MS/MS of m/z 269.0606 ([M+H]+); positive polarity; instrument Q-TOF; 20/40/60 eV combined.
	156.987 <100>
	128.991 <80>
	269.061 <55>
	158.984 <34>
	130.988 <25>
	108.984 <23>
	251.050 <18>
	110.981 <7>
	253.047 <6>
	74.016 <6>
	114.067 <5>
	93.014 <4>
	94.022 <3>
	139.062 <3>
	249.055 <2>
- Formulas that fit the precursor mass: C11H10ClFN4O (+2.3 ppm), C19H8O2 (+3.3 ppm), C9H15ClFN2O2P (-3.9 ppm), C9H6F2N6O2 (+4.8 ppm); 39 CHNOPSFCl formulas within 10 ppm
- Elemental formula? C11H10ClFN4O
- Which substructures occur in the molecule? amide, benzene ring, aryl fluoride, aryl chloride
- Structure, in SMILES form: Cc1nc(NC(=O)c2ccc(F)c(Cl)c2)n(C)n1
